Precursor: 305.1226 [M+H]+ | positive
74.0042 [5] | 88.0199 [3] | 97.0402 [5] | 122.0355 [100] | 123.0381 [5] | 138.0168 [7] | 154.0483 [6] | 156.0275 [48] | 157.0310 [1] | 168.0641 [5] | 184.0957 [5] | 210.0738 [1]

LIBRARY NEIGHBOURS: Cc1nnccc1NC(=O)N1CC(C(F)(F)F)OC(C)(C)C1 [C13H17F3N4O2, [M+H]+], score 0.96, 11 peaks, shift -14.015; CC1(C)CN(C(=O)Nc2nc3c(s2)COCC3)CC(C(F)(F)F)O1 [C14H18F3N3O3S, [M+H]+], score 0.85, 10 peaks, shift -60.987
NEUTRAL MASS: 304.1147
FORMULA: C12H15F3N4O2
SMILES: CC1(C)CN(C(=O)Nc2ccnnc2)CC(C(F)(F)F)O1
INSTRUMENT: Bruker timsTOF Pro 2
COLLISION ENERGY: 40 eV
CCS: 171.5
